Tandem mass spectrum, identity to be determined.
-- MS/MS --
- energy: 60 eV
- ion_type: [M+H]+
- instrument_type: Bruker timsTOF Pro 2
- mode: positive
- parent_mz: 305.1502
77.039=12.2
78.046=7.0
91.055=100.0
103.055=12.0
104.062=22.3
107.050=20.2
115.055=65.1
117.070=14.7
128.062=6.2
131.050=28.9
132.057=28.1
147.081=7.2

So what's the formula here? C16H20N2O4
Does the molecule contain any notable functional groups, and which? amide, methoxy, benzene ring, morpholine
Structure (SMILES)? COc1cccc(C2(C(=O)N3CCOC(C(N)=O)C3)CC2)c1
